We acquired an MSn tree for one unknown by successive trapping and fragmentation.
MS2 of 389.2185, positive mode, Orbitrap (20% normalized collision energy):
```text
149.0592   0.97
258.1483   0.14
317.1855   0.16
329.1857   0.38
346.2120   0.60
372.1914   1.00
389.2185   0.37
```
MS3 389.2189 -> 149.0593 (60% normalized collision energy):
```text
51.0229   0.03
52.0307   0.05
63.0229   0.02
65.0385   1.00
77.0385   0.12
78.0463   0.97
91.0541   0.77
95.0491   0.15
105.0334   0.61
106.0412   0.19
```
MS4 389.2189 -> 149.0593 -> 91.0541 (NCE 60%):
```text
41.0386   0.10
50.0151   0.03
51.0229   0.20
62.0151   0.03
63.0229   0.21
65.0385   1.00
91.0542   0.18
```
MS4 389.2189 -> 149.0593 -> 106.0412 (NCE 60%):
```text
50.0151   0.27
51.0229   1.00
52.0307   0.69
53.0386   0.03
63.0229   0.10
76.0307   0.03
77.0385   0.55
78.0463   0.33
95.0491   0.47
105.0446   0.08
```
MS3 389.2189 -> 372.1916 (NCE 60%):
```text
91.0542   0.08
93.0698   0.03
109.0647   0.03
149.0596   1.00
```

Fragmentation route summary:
C20H29N4O4+ -(C11H20N4O2)-> C9H9O2+ -(C2H2O2)-> C7H7+
C20H29N4O4+ -(C11H20N4O2)-> C9H9O2+ -(C2H3O)-> C7H6O+
C20H29N4O4+ -(H3N)-> C20H26N3O4+
ADDUCT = [M+H]+
FORMULA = C20H28N4O4
SMILES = C12(NC(=O)CCNC(N)=O)CCCC1N(C(=O)c1ccc(C)cc1OC)CC2
NAME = 3-(carbamoylamino)-N-[1-(2-methoxy-4-methylbenzoyl)-octahydrocyclopenta[b]pyrrol-3a-yl]propanamide
